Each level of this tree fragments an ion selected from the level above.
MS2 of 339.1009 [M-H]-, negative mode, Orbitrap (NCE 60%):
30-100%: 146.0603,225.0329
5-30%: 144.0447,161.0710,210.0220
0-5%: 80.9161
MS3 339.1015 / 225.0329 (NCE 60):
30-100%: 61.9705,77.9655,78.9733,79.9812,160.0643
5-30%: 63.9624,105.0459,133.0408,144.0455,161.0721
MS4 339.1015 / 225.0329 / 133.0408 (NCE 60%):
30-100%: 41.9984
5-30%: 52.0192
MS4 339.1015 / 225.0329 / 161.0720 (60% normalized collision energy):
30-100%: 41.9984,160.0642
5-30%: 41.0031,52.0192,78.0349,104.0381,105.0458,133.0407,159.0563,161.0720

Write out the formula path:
C15H19N2O5S-, minus C6H10O2 gives C9H9N2O3S-
- Best-fit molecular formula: C15H20N2O5S
- Translate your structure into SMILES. CCCCC(NS(=O)(=O)c1ccc2c(c1)CCC(=O)N2)C(=O)O
- Library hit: N-[(2-oxo-1,2,3,4-tetrahydroquinolin-6-yl)sulfonyl]norleucine
